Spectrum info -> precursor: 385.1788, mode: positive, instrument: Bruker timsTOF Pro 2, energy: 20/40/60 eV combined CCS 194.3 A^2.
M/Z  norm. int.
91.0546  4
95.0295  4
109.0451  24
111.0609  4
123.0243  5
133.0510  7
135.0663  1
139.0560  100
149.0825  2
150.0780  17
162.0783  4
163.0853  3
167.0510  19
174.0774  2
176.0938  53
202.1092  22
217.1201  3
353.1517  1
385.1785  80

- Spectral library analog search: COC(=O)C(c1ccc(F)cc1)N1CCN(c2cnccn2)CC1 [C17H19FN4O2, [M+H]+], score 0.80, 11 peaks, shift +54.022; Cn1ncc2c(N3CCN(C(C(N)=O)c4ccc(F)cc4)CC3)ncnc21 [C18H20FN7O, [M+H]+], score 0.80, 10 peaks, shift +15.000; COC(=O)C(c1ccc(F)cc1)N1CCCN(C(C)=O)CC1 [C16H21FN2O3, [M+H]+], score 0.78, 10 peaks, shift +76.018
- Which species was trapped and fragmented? [M+H]+
- Theoretical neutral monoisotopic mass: 384.1710
- Formulas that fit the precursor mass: C19H21FN6O2 (+1.4 ppm), C11H22F6N6O2 (+1.8 ppm), C16H25ClF4N4 (+3.0 ppm), C20H29ClO5 (+3.1 ppm), C15H30Cl2N4O3 (+5.3 ppm); 90 CHNOPSFCl formulas within 10 ppm
- Which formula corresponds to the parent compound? C19H21FN6O2
- Annotate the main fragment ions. 202.1092 C10H12N5+, 167.0510 C9H8FO2+, 139.0560 C8H8FO+, 133.0510 C6H5N4+, 123.0243 C7H4FO+, 109.0451 C7H6F+, 95.0295 C6H4F+, 91.0546 C7H7+
- What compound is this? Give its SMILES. COC(=O)C(c1ccc(F)cc1)N1CCN(c2ncnc3c2cnn3C)CC1
